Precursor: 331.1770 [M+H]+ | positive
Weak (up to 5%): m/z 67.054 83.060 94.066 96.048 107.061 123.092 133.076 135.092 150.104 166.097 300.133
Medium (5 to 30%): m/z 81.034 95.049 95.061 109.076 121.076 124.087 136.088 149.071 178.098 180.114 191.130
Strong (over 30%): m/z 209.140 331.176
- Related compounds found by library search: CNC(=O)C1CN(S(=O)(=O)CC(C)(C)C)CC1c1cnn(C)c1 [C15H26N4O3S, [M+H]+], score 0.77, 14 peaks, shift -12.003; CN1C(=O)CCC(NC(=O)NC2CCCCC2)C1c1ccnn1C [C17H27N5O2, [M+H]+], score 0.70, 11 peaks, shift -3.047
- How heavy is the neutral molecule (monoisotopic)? 330.1692
- What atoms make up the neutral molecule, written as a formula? C17H22N4O3
- Best-matching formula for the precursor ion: C17H23N4O3+
- Note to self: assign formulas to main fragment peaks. 209.140 C10H17N4O+; 180.114 C9H14N3O+; 178.098 C9H12N3O+; 136.088 C7H10N3+; 124.087 C6H10N3+; 95.061 C5H7N2+; 95.049 C6H7O+; 81.034 C5H5O+
- Candidate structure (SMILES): CNC(=O)C1CN(C(=O)CCc2ccoc2)CC1c1cnn(C)c1
- Instrument: Bruker timsTOF Pro 2
- Which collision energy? stepped 20/40/60 eV
- CCS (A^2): 180.1
